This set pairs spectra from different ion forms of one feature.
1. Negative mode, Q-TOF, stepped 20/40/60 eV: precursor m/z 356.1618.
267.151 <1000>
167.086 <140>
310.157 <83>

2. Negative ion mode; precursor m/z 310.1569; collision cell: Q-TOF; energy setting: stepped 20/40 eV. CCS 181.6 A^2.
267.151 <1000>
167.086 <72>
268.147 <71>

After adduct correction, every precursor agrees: 311.1636 from 356.1618 as [M+HCOO]-, 311.1642 from 310.1569 as [M-H]-.
{"formula": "C18H21N3O2", "fragments": "from the [M-H]- precursor, 268.147 C16H18N3O-, 267.151 C17H19N2O-, 167.086 C13H11-", "smiles": "Cc1cccc(-c2cccc(CNC(=O)C(C)NC(N)=O)c2)c1"}
